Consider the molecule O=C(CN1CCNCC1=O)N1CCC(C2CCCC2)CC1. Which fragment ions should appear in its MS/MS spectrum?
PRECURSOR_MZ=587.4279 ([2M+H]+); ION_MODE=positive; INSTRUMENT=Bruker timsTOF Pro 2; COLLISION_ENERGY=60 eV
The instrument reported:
85.0763:0.49 [C4H9N2+]
113.0713:0.39 [C5H9N2O+]
141.0661:1.00 [C6H9N2O2+]
154.1596:0.59 [C10H20N+]
Ion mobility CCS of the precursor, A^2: 265.4
